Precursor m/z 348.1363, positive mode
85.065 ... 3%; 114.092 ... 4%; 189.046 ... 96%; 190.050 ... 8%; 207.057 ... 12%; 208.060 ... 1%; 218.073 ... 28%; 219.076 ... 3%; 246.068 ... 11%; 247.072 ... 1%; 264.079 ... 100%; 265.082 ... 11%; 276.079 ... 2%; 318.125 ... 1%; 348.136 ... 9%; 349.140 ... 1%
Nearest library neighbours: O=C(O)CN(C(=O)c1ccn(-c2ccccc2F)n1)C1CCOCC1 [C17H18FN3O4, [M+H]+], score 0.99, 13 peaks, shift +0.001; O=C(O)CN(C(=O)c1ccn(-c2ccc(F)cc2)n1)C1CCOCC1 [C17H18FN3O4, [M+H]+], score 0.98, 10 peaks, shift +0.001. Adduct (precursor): [M+H]+. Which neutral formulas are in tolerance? C17H18FN3O4 (+2.6 ppm), C13H23ClN5O2P (+3.6 ppm), C12H16F3N7O2 (-7.9 ppm); 74 CHNOPSFCl formulas within 10 ppm. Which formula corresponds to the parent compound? C17H18FN3O4. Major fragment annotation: 264.079 C12H11FN3O3+, 246.068 C12H9FN3O2+, 218.073 C11H9FN3O+, 189.046 C10H6FN2O+, 114.092 C6H12NO+. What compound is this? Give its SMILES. O=C(O)CN(C(=O)c1ccn(-c2cccc(F)c2)n1)C1CCOCC1. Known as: 2-{1-[1-(3-fluorophenyl)-1H-pyrazol-3-yl]-N-(oxan-4-yl)formamido}acetic acid. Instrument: Bruker timsTOF Pro 2. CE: 20 eV. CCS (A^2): 181.2.
